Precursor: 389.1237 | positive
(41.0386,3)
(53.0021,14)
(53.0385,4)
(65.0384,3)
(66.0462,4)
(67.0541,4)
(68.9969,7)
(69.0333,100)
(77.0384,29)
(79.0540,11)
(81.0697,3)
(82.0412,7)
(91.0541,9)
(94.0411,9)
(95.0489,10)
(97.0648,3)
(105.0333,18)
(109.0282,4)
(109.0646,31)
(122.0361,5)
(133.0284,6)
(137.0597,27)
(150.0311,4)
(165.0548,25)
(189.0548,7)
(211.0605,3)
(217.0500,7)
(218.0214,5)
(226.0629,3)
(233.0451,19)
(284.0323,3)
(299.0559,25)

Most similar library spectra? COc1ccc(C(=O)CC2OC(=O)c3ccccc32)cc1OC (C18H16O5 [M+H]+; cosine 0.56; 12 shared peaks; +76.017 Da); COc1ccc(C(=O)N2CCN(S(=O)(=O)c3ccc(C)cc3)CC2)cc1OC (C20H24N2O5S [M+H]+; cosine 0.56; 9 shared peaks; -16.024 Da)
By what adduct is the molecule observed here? [M+H]+
Best-fit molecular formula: C20H20O8
What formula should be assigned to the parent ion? C20H21O8+
Which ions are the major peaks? 299.0559 C16H11O6+; 165.0548 C9H9O3+; 137.0597 C8H9O2+; 109.0646 C7H9O+; 77.0384 C6H5+
Any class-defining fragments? 105.0333 = benzoyl; 77.0384 = phenyl
Sum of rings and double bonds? 11
What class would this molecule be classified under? Carbonyl compounds
Enter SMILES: CC=Cc1occ(C(=O)c2c(OC)cc(OC)cc2C(=O)OC)c(=O)c1OC
Title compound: 3-O-methylfunicone
Taxonomic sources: Talaromyces pinophilus
Which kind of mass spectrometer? Orbitrap ID-X
Energy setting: NCE 60%
